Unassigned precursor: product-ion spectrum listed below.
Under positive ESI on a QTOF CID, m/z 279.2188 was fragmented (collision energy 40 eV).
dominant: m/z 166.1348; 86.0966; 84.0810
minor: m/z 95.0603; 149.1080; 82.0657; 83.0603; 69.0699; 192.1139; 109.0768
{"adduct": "[M+H]+", "neutral_mass": "278.2107", "formula": "C15H26N4O", "groups": "amide; primary amine; piperidine; pyrazole", "smiles": "CCC(C)C(N)C(=O)N1CCC(c2ccnn2C)CC1"}
